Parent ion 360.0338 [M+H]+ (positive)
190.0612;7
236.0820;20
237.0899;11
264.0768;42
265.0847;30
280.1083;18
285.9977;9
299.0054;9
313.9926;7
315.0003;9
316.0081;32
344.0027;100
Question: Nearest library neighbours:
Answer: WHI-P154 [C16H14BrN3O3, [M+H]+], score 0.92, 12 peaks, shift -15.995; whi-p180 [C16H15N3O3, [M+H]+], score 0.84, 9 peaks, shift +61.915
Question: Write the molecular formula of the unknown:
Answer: C16H14BrN3O2
Question: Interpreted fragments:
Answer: 344.0027 C15H11BrN3O2+; 316.0081 C14H11BrN3O+; 264.0768 C15H10N3O2+
Question: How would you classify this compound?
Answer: Diazanaphthalenes / Benzodiazines
Question: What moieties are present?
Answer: methoxy; aniline nitrogen; benzene ring; pyrimidine; aryl bromide
Question: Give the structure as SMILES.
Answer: COc1cc2ncnc(Nc3cccc(Br)c3)c2cc1OC
Question: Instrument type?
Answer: Orbitrap ID-X
Question: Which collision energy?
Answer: 60% (normalized)
